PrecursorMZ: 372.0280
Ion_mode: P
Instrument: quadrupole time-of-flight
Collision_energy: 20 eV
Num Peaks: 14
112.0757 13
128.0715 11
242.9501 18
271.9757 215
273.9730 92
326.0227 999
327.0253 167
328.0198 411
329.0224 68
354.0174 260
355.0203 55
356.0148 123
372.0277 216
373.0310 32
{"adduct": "[M+H]+", "formula": "C13H13ClF3NO4S", "precursor_ion": "C13H14ClF3NO4S+", "fragments": "354.0174 C13H12ClF3NO3S+; 326.0227 C12H12ClF3NO2S+; 271.9757 C8H6ClF3NO2S+", "neutral_losses": "H2O (water) to 354.0174, CH2O2 (formic acid (or H2O + CO)) to 326.0227", "smiles": "O=C(O)C1CCN(S(=O)(=O)c2ccc(Cl)c(C(F)(F)F)c2)CC1"}
